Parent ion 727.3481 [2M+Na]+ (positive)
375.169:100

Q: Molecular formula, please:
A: C21H24N2O3
Q: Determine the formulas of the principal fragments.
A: 375.169 C21H24N2NaO3+
Q: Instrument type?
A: Bruker timsTOF Pro 2
Q: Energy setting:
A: 60 eV
Q: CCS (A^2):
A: 282.3
